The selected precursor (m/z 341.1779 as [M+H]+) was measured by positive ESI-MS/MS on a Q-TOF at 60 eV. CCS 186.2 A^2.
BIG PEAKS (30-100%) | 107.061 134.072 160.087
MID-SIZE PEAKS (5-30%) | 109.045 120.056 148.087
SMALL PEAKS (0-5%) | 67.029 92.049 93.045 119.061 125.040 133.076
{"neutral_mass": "340.1699", "precursor_ion": "C19H22FN4O+", "formula": "C19H21FN4O", "rdbe": "11", "groups": "tertiary amine, benzene ring, morpholine, imidazole, pyrimidine, aryl fluoride", "name": "4-({5,7-dimethylimidazo[1,2-a]pyrimidin-2-yl}methyl)-2-(4-fluorophenyl)morpholine", "smiles": "Cc1cc(C)n2cc(CN3CCOC(c4ccc(F)cc4)C3)nc2n1"}
